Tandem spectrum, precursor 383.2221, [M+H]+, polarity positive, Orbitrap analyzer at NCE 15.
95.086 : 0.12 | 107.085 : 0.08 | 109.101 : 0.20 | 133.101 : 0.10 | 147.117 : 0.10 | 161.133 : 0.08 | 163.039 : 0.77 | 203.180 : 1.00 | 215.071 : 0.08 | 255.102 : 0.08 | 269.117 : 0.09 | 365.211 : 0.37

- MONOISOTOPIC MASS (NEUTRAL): 382.2144
- Candidate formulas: C15H32FN4O4P (+0.8 ppm), C24H30O4 (+1.1 ppm), C15H24F2N10 (-1.4 ppm), C19H31ClN4O2 (+3.3 ppm), C18H31N4O3P (+3.8 ppm); 25 CHNOPSFCl formulas within 5 ppm
- Identify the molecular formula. C24H30O4
- Ion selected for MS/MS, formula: C24H31O4+
- From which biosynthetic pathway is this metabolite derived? Shikimates and Phenylpropanoids > Coumarins > Simple coumarins
- Assigned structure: C=C1CCC2C(C)(C)C(O)CCC2(C)C1COc1ccc2ccc(=O)oc2c1
- Name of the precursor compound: Gummosin
